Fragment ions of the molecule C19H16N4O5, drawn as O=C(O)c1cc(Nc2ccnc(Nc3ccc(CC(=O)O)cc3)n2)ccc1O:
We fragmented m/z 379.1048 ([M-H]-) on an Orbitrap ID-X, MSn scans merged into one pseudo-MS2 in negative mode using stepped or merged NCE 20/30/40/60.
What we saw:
Big peaks (>30%) | 131.0608; 291.1234 [C17H15N4O-]
Mid-size peaks (5-30%) | 41.0142; 130.0532; 132.0449 [C8H6NO-]; 158.0478; 159.0557; 379.1024 [C19H15N4O5-]
